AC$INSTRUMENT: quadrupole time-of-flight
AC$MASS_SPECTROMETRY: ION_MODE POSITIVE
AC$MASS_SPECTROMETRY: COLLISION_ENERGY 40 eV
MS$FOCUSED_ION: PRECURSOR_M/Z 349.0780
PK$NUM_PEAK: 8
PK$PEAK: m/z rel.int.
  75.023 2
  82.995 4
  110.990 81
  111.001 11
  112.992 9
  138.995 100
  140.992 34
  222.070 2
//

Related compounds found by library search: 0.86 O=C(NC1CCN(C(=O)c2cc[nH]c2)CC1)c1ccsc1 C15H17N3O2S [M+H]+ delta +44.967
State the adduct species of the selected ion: [M+H]+
Provide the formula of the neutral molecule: C17H17ClN2O2S
Exercise: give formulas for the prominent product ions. 138.995 C7H4ClO+; 110.990 C5H3OS+; 82.995 C4H3S+
What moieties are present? amide; benzene ring; piperidine; thiophene; aryl chloride
What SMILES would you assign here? O=C(NC1CCN(C(=O)c2ccccc2Cl)CC1)c1ccsc1
